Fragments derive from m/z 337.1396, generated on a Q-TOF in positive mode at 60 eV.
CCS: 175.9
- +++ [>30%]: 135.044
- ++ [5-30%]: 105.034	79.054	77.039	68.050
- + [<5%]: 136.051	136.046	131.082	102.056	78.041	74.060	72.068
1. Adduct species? [M+H]+
2. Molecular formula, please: C16H20N2O6
3. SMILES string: CN(CC(=O)O)C1CN(C(=O)Cc2ccc3c(c2)OCO3)CC1O
